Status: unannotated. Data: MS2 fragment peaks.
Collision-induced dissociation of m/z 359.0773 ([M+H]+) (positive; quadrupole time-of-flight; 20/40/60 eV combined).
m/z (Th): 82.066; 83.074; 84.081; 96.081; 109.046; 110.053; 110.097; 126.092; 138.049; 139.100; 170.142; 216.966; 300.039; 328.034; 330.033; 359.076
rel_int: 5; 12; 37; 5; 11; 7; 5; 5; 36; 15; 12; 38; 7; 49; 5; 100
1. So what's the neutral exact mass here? 358.0692
2. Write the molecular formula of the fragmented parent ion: C15H21BrFN2O2+
3. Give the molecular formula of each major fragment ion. 328.034 C14H16BrFNO2+, 216.966 C8H7BrFO+, 139.100 C8H13NO+, 138.049 C8H7FO+, 84.081 C5H10N+
4. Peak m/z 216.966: C8H7BrFO+
5. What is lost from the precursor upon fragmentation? CH5N (methylamine) to 328.034
6. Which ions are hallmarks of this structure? 109.046 = fluorobenzyl; 84.081 = tetrahydropyridinium (piperidine type)
7. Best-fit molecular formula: C15H20BrFN2O2
8. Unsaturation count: 6
9. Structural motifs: amide; secondary amine; benzene ring; piperidine; aryl fluoride; aryl bromide
10. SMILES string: O(c1ccc(F)cc1Br)C(C)C(=O)N1CCCC(NC)C1
